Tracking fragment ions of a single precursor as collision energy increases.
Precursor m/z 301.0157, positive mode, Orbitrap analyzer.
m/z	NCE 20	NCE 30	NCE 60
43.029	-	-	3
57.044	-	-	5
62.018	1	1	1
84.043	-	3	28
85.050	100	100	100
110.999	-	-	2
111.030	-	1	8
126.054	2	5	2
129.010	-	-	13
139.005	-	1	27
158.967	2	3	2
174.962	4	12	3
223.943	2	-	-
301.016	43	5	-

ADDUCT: [M+H]+
FRAGMENTS: 174.962 C6H4ClO2S+; 85.050 C2H5N4+; 84.043 C2H4N4+
FORMULA: C10H9ClN4O3S
SMILES: O=C(CS(=O)(=O)c1ccc(Cl)cc1)Nc1ncn[nH]1
NAME: 2-[(4-chlorophenyl)sulfonyl]-N-(1H-1,2,4-triazol-3-yl)acetamide
